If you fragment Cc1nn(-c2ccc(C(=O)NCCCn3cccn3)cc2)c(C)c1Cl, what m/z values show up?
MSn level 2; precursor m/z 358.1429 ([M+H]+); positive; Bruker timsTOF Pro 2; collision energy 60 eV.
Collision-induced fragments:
<mz_array>102.0472 128.0504 129.0576 137.0162 142.0728 155.0612 164.0271 169.0764 170.0841 203.0380 205.0533 233.0484</mz_array>
<intensity_array>118 357 269 121 184 152 999 497 451 154 580 869</intensity_array>
<ion>"" "C9H6N+" "C9H7N+" "" "" "C10H7N2+" "" "C11H9N2+" "C11H10N2+" "C11H8ClN2+" "C11H10ClN2+" "C12H10ClN2O+"</ion>
